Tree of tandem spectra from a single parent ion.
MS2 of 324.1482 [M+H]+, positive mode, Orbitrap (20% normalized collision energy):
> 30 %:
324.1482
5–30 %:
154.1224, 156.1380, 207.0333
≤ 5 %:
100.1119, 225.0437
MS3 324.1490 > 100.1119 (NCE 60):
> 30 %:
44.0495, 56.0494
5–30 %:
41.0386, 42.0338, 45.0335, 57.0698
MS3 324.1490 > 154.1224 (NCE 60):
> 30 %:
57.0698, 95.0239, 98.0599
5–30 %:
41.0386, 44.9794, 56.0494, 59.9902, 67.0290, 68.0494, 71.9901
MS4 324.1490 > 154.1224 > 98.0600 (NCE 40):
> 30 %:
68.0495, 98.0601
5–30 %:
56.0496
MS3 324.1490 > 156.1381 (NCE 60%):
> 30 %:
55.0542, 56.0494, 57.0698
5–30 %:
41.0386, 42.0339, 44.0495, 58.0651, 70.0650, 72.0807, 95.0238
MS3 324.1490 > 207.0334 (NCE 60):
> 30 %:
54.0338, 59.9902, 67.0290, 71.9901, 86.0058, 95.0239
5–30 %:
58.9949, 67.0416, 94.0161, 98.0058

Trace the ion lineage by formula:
C14H22N5O2S+ -(C8H8N4O2S)-> C6H14N+
C14H22N5O2S+ -(C5H6N4OS)-> C9H16NO+ -(C4H8)-> C5H8NO+
C14H22N5O2S+ -(C5H4N4OS)-> C9H18NO+
C14H22N5O2S+ -(C6H15NO)-> C8H7N4OS+
FORMULA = C14H21N5O2S
SMILES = CC(C)CN1CCOC(CNc2nnc(-c3ccon3)s2)C1
